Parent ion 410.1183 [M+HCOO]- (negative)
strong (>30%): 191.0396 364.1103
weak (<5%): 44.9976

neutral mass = 365.1198
candidate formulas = C20H19N3O2S (+0.8 ppm), C16H22ClF2NO4 (-1.2 ppm), C17H17F6NO (-3.7 ppm), C10H25FN3O6PS (+4.2 ppm); 52 CHNOPSFCl formulas within 5 ppm
formula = C20H19N3O2S
rdbe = 13
name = N-[4-({[5-(2-METHYLPHENYL)-1,3,4-OXADIAZOL-2-YL]METHYL}SULFANYL)PHENYL]CYCLOPROPANECARBOXAMIDE
smiles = Cc1ccccc1-c1nnc(CSc2ccc(NC(=O)C3CC3)cc2)o1
instrument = Orbitrap ID-X
collision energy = NCE 20
